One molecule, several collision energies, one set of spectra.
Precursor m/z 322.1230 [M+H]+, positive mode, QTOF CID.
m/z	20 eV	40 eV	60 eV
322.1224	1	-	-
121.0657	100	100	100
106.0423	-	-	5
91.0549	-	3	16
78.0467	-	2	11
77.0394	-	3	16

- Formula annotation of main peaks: 121.0657 C8H9O+, 91.0549 C7H7+, 78.0467 C6H6+, 77.0394 C6H5+
- What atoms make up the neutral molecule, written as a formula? C15H19N3O3S
- Assigned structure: COc1ccc(CNS(=O)(=O)c2cn3c(n2)CCCC3)cc1
